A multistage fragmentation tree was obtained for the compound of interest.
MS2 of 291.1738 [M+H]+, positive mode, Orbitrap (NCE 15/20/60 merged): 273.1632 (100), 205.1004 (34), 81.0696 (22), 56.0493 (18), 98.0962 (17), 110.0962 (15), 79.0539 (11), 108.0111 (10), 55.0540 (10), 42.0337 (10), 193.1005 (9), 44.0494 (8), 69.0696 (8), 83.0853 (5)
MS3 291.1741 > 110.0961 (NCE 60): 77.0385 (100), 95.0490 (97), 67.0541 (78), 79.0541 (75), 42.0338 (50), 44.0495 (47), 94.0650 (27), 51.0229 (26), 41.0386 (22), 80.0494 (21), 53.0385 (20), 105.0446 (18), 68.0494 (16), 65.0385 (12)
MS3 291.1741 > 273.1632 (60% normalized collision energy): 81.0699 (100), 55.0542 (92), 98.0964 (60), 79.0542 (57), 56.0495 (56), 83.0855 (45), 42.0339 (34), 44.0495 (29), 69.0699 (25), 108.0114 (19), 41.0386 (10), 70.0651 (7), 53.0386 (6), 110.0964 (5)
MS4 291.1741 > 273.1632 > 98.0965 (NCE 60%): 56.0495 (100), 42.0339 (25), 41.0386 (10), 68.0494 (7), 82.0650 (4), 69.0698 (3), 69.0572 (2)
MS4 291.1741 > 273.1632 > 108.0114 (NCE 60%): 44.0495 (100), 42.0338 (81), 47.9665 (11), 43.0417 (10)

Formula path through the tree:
C13H27N2O3S+ -(C6H15NO3S)-> C7H12N+
C13H27N2O3S+ -(H2O)-> C13H25N2O2S+ -(C7H13NO2S)-> C6H12N+
C13H27N2O3S+ -(H2O)-> C13H25N2O2S+ -(C11H19N)-> C2H6NO2S+
Based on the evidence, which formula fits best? C13H26N2O3S. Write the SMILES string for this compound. CC1CCN(S(=O)(=O)N(C)CC2(O)CCCC2)CC1.
